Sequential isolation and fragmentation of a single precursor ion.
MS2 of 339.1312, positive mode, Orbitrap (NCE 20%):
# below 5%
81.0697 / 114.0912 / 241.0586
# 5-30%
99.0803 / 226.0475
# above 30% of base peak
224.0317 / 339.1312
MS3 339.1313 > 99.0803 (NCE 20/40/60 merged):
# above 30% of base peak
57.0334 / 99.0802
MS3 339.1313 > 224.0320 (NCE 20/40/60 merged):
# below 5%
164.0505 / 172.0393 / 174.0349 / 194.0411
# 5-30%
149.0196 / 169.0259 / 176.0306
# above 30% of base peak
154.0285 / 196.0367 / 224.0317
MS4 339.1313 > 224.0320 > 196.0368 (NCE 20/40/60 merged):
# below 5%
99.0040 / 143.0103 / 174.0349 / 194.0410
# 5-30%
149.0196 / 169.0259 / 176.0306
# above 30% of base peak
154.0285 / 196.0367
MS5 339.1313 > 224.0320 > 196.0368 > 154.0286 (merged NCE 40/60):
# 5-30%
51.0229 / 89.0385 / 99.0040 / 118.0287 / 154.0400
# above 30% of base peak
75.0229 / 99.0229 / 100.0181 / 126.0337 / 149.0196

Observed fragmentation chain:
C17H18F3N2O2+ -(C11H7F3N2O)-> C6H11O+
C17H18F3N2O2+ -(C6H13NO)-> C11H5F3NO+ -(CO)-> C10H5F3N+
1. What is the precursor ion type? [M+H]+
2. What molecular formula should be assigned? C17H17F3N2O2
3. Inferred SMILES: O=C(NCC1CCCOC1)c1cnc2ccccc2c1C(F)(F)F
